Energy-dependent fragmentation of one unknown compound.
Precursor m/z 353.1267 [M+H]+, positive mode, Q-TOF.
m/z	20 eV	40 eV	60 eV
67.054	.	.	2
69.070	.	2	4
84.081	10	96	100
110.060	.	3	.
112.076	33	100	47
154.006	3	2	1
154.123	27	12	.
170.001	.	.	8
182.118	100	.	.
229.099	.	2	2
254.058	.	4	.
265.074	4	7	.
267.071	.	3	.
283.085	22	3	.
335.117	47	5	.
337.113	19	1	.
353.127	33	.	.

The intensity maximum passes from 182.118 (C10H16NO2+) at low energy to 84.081 (C5H10N+) at high energy.
1. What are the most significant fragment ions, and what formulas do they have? 335.117 C17H20ClN2O3+; 283.085 C13H16ClN2O3+; 182.118 C10H16NO2+; 154.123 C9H16NO+; 112.076 C6H10NO+; 84.081 C5H10N+
2. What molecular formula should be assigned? C17H21ClN2O4
3. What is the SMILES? CCCC(=O)N1CCCC(C(=O)Nc2ccc(Cl)c(C(=O)O)c2)C1
